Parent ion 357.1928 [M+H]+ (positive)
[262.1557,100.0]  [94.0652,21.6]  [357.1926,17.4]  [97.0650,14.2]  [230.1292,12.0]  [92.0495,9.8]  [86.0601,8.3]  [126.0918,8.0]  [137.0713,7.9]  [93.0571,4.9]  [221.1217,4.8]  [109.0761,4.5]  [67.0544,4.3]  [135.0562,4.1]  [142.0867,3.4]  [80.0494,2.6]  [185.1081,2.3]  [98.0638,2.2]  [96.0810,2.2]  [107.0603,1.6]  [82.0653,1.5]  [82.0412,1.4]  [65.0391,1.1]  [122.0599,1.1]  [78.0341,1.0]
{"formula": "C19H24N4O3", "smiles": "COC1CC(COc2cccnc2)N(CC(=O)NCc2cccnc2)C1", "instrument": "Bruker timsTOF Pro 2", "collision_energy": "stepped 20/40/60 eV", "ccs": "177.8"}
